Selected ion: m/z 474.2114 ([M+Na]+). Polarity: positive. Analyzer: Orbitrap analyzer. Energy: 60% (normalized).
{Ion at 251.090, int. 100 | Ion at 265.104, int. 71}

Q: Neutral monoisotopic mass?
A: 451.2220
Q: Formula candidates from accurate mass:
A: C17H34F4N3O4P (-0.3 ppm), C14H33ClF3N9S (+0.3 ppm), C24H29N5O4 (+0.5 ppm), C13H32ClF2N9O4 (-2.7 ppm); 64 CHNOPSFCl formulas within 5 ppm
Q: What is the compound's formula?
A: C24H29N5O4
Q: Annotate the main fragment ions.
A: 251.090 C12H12N4NaO+
Q: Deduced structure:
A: COc1ccc(CCNC(=O)Cn2c(-n3nc(C)cc3C)nc3c(c2=O)CCC3)cc1OC
